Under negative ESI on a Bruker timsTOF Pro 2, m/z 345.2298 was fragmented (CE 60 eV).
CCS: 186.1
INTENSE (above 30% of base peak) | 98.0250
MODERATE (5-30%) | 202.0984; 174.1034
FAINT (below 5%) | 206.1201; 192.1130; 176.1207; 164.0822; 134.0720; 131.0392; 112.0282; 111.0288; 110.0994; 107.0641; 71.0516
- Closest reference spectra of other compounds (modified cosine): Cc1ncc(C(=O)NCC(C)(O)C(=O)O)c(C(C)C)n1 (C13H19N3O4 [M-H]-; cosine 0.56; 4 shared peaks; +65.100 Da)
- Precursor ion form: [M-H]-
- Empirical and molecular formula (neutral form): C19H30N4O2
- Precursor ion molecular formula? C19H29N4O2-
- Annotate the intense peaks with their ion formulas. 202.0984 C11H12N3O-, 174.1034 C10H12N3-, 98.0250 C4H4NO2-
- SMILES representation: Cc1[nH]ncc1CCCNC(=O)C1CC(=O)N(C2CCC(C)CC2)C1
